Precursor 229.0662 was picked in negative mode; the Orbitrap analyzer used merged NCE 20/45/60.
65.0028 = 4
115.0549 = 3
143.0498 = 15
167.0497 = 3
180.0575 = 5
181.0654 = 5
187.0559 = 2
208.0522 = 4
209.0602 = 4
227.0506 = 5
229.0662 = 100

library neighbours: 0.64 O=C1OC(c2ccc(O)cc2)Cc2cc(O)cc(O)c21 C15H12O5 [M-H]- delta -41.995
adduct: [M-H]-
formula: C14H11FO2
fragments: 209.0602 C14H9O2-, 181.0654 C13H9O-
smiles: Oc1ccc(C=Cc2cc(O)cc(F)c2)cc1
